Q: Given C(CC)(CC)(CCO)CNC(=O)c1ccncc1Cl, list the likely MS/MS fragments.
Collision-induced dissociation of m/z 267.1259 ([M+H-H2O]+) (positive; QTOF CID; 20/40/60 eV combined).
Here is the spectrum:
30-100%:
139.990	111.995
5-30%:
267.127	169.017	157.017	84.984	69.070	111.117	76.019
CCS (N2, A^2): 157.6
